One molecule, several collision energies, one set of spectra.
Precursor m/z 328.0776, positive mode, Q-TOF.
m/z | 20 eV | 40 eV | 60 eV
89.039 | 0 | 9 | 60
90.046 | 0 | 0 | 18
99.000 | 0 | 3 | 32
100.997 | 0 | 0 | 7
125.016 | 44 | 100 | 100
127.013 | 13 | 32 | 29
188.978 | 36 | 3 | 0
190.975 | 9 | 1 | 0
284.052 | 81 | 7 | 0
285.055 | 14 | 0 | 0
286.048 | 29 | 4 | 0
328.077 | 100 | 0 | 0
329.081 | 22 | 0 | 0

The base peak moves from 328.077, C15H19ClNO3S+, at the lowest energy to 125.016, C7H6Cl+, at the highest.
ADDUCT	[M+H-H2O]+
FORMULA	C15H20ClNO4S
SMILES	C1CC(CCC(=O)O)CN(S(=O)(=O)c2cc(Cl)ccc2C)C1
